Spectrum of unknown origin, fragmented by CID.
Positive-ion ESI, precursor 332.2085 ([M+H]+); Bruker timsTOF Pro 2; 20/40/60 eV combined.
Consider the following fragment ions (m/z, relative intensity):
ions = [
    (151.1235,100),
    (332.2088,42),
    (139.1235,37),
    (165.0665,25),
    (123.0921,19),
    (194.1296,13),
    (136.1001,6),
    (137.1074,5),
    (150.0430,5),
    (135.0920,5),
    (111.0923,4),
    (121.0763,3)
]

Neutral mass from [M+H]+: 332.2085 - 1.0073 = 331.2012 Da.
The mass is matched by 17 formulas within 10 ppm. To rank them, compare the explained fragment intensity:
C17H25N5O2 +1.2 ppm, 100%
C14H26FN5O3 -2.2 ppm, 89%
C15H30N3O3P -3.8 ppm, 89%
C12H26ClN9 +3.8 ppm, 87%
C14H29N5O2S -9.0 ppm, 87%
C17H25N5O2 is favoured by the fragmentation data (+1.2 ppm; RDBE 8).
Going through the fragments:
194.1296 C10H16N3O+, loss of C7H10N2O
165.0665 C8H9N2O2+, loss of C9H17N3
151.1235 C9H15N2+, loss of C8H11N3O2
139.1235 C8H15N2+, loss of C9H11N3O2
123.0921 C7H11N2+, loss of C10H15N3O2
Pieces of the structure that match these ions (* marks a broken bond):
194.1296 *C(=O)NCc1c(CC)nn(C)c1CC
165.0665 *C(=O)Nc1ccc(OC)nc1C
151.1235 *Cc1c(CC)nn(C)c1CC
139.1235 *c1c(CC)nn(C)c1CC
Taken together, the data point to CCc1nn(C)c(CC)c1CNC(=O)Nc1ccc(OC)nc1C (C17H25N5O2).
